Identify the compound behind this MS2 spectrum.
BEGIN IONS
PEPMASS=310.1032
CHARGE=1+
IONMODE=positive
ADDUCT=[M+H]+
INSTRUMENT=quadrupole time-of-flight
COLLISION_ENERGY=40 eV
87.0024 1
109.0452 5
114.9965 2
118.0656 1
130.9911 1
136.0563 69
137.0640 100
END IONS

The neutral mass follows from [M+H]+ as 310.1032 - 1.0073 = 309.0959 Da.
Even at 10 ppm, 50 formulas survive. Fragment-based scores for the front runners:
C11H17F2N3O3S +0.2 ppm, 100%
C12H21FNO3PS -1.5 ppm, 100%
C14H16FN3O2S +3.9 ppm, 100%
C12H18F2NO4P +5.7 ppm, 100%
C11H14F3N3O4 +7.4 ppm, 100%
No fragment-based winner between C14H16FN3O2S and C11H14F3N3O4; C14H16FN3O2S is assigned (+3.9 ppm, RDBE 8).
Subformula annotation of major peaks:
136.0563 C8H7FN+, loss of C6H10N2O2S
109.0452 C7H6F+, loss of C7H11N3O2S; fluorobenzyl
The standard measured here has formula C14H16FN3O2S and structure c1(F)cccc2c1CCN2S(=O)(=O)c1cn(C(C)C)cn1.
